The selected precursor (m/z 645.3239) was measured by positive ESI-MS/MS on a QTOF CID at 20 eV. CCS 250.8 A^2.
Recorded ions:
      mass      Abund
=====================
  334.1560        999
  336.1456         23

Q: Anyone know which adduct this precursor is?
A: [2M+Na]+
Q: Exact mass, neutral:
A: 311.1667
Q: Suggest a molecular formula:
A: C15H25N3O2S
Q: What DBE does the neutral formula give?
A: 5
